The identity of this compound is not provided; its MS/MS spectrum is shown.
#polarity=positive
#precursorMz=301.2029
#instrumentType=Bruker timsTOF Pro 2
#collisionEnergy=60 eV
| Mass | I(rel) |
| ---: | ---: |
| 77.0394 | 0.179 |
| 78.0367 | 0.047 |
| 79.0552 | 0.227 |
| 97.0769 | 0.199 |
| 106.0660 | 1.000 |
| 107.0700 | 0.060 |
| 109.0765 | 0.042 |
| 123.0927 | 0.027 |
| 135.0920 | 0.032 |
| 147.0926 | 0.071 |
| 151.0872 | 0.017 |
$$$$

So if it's [M+H]+, the molecule itself is 301.2029 - 1.0073 = 300.1956 Da.
Taking C17H24N4O from the 11 candidates at 10 ppm (+2.0 ppm error, RDBE 8).
Key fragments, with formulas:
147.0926 C9H11N2+, loss of C8H14N2O
135.0920 C8H11N2+, loss of C9H14N2O
109.0765 C6H9N2+, loss of C11H16N2O
106.0660 C7H8N+, loss of C10H17N3O
97.0769 C5H9N2+, loss of C12H16N2O
77.0394 C6H5+, loss of C11H20N4O
Annotation: Cc1ncccc1CN1CC(OC)CC1c1nc(C)c(C)[nH]1, C17H24N4O
